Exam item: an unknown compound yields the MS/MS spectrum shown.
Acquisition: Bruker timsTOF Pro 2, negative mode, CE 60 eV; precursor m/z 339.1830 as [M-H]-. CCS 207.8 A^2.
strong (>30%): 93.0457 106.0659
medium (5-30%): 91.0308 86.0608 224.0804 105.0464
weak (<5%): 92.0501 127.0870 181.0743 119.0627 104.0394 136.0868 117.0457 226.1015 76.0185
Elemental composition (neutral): C19H24N4O2. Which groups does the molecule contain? amide, aniline nitrogen, benzene ring, pyridine. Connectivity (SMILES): Cc1ccc(NC(=O)c2ccc(NCCNC(=O)C(C)C)nc2)cc1.
